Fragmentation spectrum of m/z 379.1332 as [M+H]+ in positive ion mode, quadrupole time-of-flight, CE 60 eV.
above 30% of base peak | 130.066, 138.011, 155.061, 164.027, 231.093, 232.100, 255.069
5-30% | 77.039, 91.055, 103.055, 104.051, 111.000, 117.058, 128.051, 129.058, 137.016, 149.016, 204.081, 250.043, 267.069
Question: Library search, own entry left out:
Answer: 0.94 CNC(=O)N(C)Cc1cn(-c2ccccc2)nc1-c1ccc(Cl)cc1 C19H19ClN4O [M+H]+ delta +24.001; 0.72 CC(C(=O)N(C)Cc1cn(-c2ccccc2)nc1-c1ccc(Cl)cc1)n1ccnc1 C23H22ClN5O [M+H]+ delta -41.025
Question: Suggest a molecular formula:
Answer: C21H19ClN4O
Question: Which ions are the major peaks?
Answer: 255.069 C15H12ClN2+; 232.100 C16H12N2+; 155.061 C10H7N2+
Question: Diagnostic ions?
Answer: 77.039 = phenyl
Question: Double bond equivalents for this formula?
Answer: 14
Question: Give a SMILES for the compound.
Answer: C#CCNC(=O)N(C)Cc1cn(-c2ccccc2)nc1-c1ccc(Cl)cc1
Question: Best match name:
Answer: 1-{[3-(4-chlorophenyl)-1-phenyl-1H-pyrazol-4-yl]methyl}-1-methyl-3-(prop-2-yn-1-yl)urea
